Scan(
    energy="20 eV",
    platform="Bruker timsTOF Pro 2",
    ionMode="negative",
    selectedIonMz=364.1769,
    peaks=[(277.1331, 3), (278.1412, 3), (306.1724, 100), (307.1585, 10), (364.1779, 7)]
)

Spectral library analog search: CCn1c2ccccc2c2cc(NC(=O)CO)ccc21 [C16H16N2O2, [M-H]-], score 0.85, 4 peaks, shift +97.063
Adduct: [M-H]-
Neutral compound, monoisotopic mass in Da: 365.1838
Provide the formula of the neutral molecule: C19H27NO6
Which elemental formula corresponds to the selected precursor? C19H26NO6-
Putative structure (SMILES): CCOc1cc(C(=O)N2CCOCC2CC(C)C)ccc1OCC(=O)O
Give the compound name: 2-{2-ethoxy-4-[3-(2-methylpropyl)morpholine-4-carbonyl]phenoxy}acetic acid
